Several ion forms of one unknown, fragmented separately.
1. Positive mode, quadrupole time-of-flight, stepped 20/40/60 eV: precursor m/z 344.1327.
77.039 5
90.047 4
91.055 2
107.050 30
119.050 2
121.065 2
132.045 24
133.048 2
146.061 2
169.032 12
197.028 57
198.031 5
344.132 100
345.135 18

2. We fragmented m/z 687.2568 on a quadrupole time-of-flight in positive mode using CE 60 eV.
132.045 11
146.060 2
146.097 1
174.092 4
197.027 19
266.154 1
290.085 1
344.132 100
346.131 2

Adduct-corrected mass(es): 343.1254 from 344.1327 as [M+H]+; 343.1248 from 687.2568 as [2M+H]+.
Formula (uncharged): C19H21NO3S
Product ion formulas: from the [M+H]+ precursor, 197.028 C9H9O3S+, 169.032 C8H9O2S+, 132.045 C8H6NO+, 90.047 C7H6+, 77.039 C6H5+
Translate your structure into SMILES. Cc1ccc(S(C)(=O)=O)cc1C(=O)N1CCCCc2ccccc21
